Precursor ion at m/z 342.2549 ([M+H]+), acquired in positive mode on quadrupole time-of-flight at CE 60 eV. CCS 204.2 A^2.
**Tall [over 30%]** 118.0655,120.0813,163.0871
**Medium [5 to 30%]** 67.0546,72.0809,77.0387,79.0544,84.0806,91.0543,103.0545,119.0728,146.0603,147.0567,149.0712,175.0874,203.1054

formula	C21H31N3O
smiles	CCN1CCN(c2ccc(C(=O)NC(C)(C3CC3)C3CC3)cc2)CC1
